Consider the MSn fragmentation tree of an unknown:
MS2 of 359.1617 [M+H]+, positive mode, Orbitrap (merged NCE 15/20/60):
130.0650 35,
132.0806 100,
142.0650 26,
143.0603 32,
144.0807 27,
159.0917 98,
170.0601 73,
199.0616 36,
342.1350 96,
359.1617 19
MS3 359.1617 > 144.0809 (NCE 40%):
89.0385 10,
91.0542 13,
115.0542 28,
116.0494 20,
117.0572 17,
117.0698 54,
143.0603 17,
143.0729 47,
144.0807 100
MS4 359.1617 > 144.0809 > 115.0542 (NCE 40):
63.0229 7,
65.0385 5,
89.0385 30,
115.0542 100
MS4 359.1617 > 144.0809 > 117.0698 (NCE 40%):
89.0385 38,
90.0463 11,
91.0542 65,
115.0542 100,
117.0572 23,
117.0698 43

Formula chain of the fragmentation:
C20H19N6O+ -(C10H9N5O)-> C10H10N+ -(CH3N)-> C9H7+
C20H19N6O+ -(C10H9N5O)-> C10H10N+ -(CHN)-> C9H9+
1. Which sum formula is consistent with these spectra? C20H18N6O
2. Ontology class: Organoheterocyclic compounds > Indoles and derivatives > Tryptamines and derivatives
3. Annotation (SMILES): NC(Cc1c[nH]c2ccccc12)C(=O)NN=Cc1ccc2nccnc2c1
4. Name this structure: Rhosin
